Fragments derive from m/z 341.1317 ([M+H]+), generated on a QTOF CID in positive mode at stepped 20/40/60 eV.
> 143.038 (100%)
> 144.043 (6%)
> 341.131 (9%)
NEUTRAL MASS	340.1237
CANDIDATE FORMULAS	C18H22ClFO3 (+0.8 ppm), C9H18F2N8O2S (+0.8 ppm), C19H17F5 (-1.8 ppm), C14H21ClN6S (+2.1 ppm), C17H25O3PS (-5.2 ppm); 69 CHNOPSFCl formulas within 10 ppm
FORMULA	C14H21ClN6S
FRAGMENTS	143.038 C6H8ClN2+
NAME	1-[(4-chloro-1,3-dimethyl-1H-pyrazol-5-yl)methyl]-4-(3-ethyl-1,2,4-thiadiazol-5-yl)piperazine
SMILES	CCc1nsc(N2CCN(Cc3c(Cl)c(C)nn3C)CC2)n1
